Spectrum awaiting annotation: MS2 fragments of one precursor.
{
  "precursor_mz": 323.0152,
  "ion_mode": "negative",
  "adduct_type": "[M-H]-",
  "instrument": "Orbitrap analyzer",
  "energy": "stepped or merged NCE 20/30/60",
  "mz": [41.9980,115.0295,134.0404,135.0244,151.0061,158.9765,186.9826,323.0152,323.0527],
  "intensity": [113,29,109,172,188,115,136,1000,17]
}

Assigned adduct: [M-H]-. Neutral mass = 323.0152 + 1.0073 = 324.0225 Da.
Mass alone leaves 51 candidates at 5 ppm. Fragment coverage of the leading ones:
C13H7ClF2N4O2 -0.3 ppm, 100%
C12H7F2N4O3P +0.3 ppm, 100%
C10H10F2N2O6S -0.9 ppm, 100%
C15H11Cl2FN2O -2.4 ppm, 100%
C13H9FN2O5S +2.6 ppm, 100%
C15H11Cl2FN2O or C13H7ClF2N4O2? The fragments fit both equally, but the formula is C15H11Cl2FN2O (-2.4 ppm, RDBE 10).
Main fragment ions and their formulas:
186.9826 C7H5Cl2N2-, loss of C8H5FO
151.0061 C7H4ClN2-, loss of C8H6ClFO
134.0404 C8H5FN-, loss of C7H5Cl2NO
41.9980 CNO-, loss of C14H10Cl2FN; cyanate
Fragment-to-structure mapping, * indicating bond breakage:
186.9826 *NN=Cc1ccc(Cl)cc1Cl
Final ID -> O=C(Cc1ccc(F)cc1)NN=Cc1ccc(Cl)cc1Cl | C15H11Cl2FN2O
